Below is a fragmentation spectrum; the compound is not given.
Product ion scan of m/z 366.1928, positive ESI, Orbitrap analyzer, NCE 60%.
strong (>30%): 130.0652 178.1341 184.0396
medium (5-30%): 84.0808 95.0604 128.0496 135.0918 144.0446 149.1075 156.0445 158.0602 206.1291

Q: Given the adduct [M+H]+, what is the neutral mass? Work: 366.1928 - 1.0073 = 365.1855 Da.
Got 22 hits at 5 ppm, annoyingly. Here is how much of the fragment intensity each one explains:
C20H23N5O2 +1.0 ppm, 100%
C17H24FN5O3 -2.2 ppm, 69%
C18H28N3O3P -3.6 ppm, 69%
C19H28ClN3O2 -4.1 ppm, 64%
The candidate C20H23N5O2 wins on explained fragment intensity; error +1.0 ppm, RDBE 12.
Identify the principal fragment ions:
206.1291 C11H16N3O+, loss of C9H8N2O
184.0396 C11H6NO2+, loss of C9H18N4
178.1341 C10H16N3+, loss of C10H8N2O2
156.0445 C10H6NO+, loss of C10H18N4O
135.0918 C8H11N2+, loss of C12H13N3O2
130.0652 C9H8N+, loss of C11H16N4O2; indolylmethyl (quinolinium)
128.0496 C9H6N+, loss of C11H18N4O2
Fragments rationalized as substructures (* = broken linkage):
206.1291 *CC(=O)N1CCCC(c2cc(C)[nH]n2)C1
184.0396 *C(=O)Cn1cc(C(*)=O)c2ccccc21
130.0652 *Cn1cc(*)c2ccccc21
128.0496 *Cn1cc(*)c2ccccc21
Formula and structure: C20H23N5O2; Cc1cc(C2CCCN(C(=O)Cn3cc(C(N)=O)c4ccccc43)C2)n[nH]1
